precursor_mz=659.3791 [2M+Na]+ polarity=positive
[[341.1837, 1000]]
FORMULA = C18H26N2O3
FRAGMENTS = 341.1837 C18H26N2NaO3+
INSTRUMENT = Bruker timsTOF Pro 2
COLLISION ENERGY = 20 eV
CCS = 273.8
